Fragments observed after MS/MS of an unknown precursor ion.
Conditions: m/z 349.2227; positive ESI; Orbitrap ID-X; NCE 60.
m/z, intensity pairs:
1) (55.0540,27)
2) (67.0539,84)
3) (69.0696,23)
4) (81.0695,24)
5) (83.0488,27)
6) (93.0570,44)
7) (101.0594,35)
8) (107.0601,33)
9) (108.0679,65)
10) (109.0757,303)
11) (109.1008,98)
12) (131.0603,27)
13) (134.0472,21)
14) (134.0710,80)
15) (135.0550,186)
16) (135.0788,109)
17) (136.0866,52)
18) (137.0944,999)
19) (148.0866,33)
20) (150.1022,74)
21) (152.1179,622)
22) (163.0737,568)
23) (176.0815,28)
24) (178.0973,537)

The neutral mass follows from [M+H]+ as 349.2227 - 1.0073 = 348.2154 Da.
At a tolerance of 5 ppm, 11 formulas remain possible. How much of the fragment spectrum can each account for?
C12H29N8O2P +0.9 ppm, 78%
C18H28N4O3 -2.1 ppm, 100%
C11H25FN10O2 +2.4 ppm, 78%
C11H28N10OS -4.0 ppm, 63%
C16H27F3N4O +5.0 ppm, 63%
Most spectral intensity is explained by C18H28N4O3; it sits at -2.1 ppm with RDBE 7.
My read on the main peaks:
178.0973 C9H12N3O+, loss of C9H17NO2
163.0737 C8H9N3O+, loss of C10H20NO2
152.1179 C8H14N3+, loss of C10H15NO3
137.0944 C7H11N3+, loss of C11H18NO3
135.0788 C7H9N3+, loss of C11H20NO3
135.0550 C7H7N2O+, loss of C11H22N2O2
109.0757 C6H9N2+, loss of C12H20N2O3
Identified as Cc1ccc(NC(=O)NC(C)C2CC(C(=O)O)C2(C)C)c(N(C)C)n1 (molecular formula C18H28N4O3).
